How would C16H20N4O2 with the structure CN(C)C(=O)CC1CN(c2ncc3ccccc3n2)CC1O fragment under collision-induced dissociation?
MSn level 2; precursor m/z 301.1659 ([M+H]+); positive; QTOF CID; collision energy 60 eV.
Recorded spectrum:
68.0504 ... 84 C4H6N+
102.0345 ... 295
129.0453 ... 999 C8H5N2+
131.0608 ... 108 C8H7N2+
145.0636 ... 76
158.0717 ... 93 C9H8N3+
168.0693 ... 131 C11H8N2+
169.0765 ... 195 C11H9N2+
170.0743 ... 87
196.0878 ... 308 C12H10N3+
208.0874 ... 171 C13H10N3+
210.1032 ... 162 C13H12N3+
CCS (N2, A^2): 169.6
